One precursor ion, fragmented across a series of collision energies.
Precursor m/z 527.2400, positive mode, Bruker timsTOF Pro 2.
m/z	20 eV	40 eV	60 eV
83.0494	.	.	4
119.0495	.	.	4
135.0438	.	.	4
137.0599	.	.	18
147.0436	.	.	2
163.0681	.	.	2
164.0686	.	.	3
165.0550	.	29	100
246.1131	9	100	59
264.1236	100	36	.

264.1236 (C14H18NO4+) dominates at low energy and 165.0550 (C9H9O3+) at high energy.
{"adduct": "[2M+H]+", "formula": "C14H17NO4", "smiles": "COc1cc(CNC(=O)C2CC2C)ccc1C(=O)O", "name": "2-methoxy-4-{[(2-methylcyclopropyl)formamido]methyl}benzoic acid"}
